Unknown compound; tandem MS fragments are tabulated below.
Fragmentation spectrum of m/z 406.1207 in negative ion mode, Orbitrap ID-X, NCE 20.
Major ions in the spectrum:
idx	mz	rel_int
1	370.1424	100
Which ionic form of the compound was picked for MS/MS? [M+Cl]-. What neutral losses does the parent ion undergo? ClH (hydrogen chloride) to 370.1424. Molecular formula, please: C19H22ClN5O. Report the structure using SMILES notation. N#CNC(=NCCCCCCOc1ccc(Cl)cc1)Nc1ccncc1.
